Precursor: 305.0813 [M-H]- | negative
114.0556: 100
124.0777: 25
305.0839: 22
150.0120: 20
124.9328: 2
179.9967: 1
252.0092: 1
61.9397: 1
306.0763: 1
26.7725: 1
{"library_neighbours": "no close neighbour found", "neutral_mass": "306.0884", "formula": "C14H15ClN4O2", "precursor_ion": "C14H14ClN4O2-", "fragments": "114.0556 C5H8NO2-", "rdbe": "9", "name": "1-{[1-(4-chlorophenyl)-1H-1,2,3-triazol-4-yl]methyl}pyrrolidine-2-carboxylic acid", "smiles": "O=C(O)C1CCCN1Cc1cn(-c2ccc(Cl)cc2)nn1", "instrument": "Bruker timsTOF Pro 2", "collision_energy": "20 eV", "ccs": "180.0"}
